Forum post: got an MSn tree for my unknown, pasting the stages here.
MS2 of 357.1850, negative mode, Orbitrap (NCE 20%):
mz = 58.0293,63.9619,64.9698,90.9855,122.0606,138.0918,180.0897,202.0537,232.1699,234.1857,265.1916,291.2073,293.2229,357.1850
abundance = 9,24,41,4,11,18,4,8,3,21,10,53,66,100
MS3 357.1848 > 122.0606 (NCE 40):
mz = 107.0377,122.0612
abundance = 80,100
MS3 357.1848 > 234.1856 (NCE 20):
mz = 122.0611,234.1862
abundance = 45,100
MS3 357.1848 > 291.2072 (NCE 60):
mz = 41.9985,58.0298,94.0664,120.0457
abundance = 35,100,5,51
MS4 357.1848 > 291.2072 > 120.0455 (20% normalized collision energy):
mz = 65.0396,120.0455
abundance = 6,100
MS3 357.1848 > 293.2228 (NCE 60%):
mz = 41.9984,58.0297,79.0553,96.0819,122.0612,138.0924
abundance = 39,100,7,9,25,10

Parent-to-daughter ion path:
C17H29N2O4S- -(C10H21NO3S)-> C7H8NO-
C17H29N2O4S- -(C2H5NO3S)-> C15H24NO-
C17H29N2O4S- -(H2O2S)-> C17H27N2O2- -(C10H21NO)-> C7H6NO-
C17H29N2O4S- -(O2S)-> C17H29N2O2-
- Which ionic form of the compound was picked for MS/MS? [M-H]-
- Provide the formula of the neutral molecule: C17H30N2O4S
- Structure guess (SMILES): CC(=O)N1CC2(C1)C(C(=O)NC(C)(C)CC(C)(C)C)CCS2(=O)=O
